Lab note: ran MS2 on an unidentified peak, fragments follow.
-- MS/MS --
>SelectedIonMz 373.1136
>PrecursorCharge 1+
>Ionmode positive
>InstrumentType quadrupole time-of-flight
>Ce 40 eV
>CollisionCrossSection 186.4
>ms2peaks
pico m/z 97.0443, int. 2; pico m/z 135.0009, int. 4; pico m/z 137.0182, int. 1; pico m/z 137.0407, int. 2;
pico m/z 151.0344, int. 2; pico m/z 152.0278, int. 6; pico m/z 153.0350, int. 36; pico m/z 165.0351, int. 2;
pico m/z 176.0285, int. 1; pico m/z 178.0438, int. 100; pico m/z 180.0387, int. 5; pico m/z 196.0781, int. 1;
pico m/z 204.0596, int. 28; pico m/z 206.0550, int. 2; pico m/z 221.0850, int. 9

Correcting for [M+H]+, the parent compound comes out at 373.1136 - 1.0073 = 372.1063 Da.
Formula: C18H17FN4O2S, +1.9 ppm, RDBE 12 (one of 131 candidates at 10 ppm).
Sub-formulas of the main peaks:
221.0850 C10H13N4S+, loss of C8H5FO2
178.0438 C8H8N3S+, loss of C10H10FNO2
153.0350 C8H6FO2+, loss of C10H12N4S
152.0278 C6H6N3S+, loss of C12H12FNO2
135.0009 C6H3N2S+, loss of C12H15FN2O2
Structural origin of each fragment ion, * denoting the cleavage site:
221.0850 *N1CCN(c2ncnc3sccc23)CC1
153.0350 *Cc1ccc(F)cc1C(=O)O
152.0278 *N(*)c1ncnc2sccc12
135.0009 *c1ncnc2sccc12
Record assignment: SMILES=O=C(O)c1cc(F)ccc1CN1CCN(c2ncnc3sccc23)CC1; formula=C18H17FN4O2S
